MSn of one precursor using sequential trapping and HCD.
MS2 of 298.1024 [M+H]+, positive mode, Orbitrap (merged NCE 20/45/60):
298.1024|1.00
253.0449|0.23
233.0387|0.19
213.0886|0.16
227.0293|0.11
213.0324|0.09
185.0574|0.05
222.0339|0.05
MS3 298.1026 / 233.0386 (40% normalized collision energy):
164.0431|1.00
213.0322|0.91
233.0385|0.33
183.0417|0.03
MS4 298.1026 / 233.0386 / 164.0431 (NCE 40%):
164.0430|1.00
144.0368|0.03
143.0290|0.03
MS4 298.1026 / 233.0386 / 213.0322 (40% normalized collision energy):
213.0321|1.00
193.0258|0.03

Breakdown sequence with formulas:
C13H14F6N+, minus C2H8FN gives C11H6F5+, minus CF3 gives C10H6F2+
C13H14F6N+, minus C2H8FN gives C11H6F5+, minus FH gives C11H5F4+
{"formula": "C13H13F6N", "smiles": "FC(F)(F)c1cc(C2CCCCN2)cc(C(F)(F)F)c1"}
